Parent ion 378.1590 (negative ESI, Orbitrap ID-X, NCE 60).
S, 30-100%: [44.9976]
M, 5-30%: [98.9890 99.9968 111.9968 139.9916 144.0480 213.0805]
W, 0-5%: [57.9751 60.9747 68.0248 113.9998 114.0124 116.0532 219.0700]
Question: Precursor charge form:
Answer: [M+HCOO]-
Question: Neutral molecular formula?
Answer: C16H23N5OS
Question: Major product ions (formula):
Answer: 139.9916 C4H2N3OS-, 99.9968 C2H2N3S-, 98.9890 C2HN3S-
Question: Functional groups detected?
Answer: amide, thioether, benzene ring
Question: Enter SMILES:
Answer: Cc1ccc(CNn2cnnc2SCC(=O)NC(C)(C)C)cc1
